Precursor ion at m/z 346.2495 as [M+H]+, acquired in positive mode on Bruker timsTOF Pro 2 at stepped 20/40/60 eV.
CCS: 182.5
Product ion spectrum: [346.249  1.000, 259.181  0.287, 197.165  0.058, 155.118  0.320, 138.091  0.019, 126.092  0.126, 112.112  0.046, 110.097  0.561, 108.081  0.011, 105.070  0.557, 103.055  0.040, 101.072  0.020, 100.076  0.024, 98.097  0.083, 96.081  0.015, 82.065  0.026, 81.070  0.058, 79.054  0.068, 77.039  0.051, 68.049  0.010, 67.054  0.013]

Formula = C20H31N3O2
Groups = amide, tertiary amine, benzene ring, piperidine, morpholine
Smiles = C1CN(CC2CCCCN2CC(=O)NC(C)c2ccccc2)CCO1
